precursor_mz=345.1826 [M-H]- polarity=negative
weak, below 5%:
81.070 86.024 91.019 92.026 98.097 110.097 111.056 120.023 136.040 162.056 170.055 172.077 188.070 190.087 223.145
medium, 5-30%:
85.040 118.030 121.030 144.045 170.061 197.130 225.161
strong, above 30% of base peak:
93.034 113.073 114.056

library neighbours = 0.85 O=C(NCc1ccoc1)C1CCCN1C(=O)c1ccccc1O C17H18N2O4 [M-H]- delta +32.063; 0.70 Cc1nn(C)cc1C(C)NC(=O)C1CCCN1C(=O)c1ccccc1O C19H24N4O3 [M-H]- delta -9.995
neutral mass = 346.1893
formula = C19H26N2O4
groups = amide, phenol, benzene ring, pyrrolidine
smiles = CCC(NC(=O)C1CCCN1C(=O)c1ccccc1O)C1CCCO1
instrument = Bruker timsTOF Pro 2
collision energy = 60 eV
ccs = 181.9
